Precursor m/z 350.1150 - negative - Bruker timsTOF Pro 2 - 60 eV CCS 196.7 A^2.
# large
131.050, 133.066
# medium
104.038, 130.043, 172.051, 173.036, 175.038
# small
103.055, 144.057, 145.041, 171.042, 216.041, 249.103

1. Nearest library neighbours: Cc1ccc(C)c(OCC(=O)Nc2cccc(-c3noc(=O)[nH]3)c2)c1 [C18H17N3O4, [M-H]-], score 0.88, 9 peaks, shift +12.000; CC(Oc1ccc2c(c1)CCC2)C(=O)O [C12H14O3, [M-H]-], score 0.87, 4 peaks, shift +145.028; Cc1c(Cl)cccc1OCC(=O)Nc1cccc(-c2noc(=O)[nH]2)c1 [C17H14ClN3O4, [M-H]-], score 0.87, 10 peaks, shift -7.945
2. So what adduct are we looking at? [M-H]-
3. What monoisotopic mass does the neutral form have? 351.1219
4. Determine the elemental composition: C19H17N3O4
5. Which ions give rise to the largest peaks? 172.051 C9H6N3O-; 133.066 C9H9O-; 131.050 C9H7O-; 130.043 C7H4N3-
6. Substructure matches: amide; benzene ring
7. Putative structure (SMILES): O=C(COc1ccc2c(c1)CCC2)Nc1cccc(-c2noc(=O)[nH]2)c1
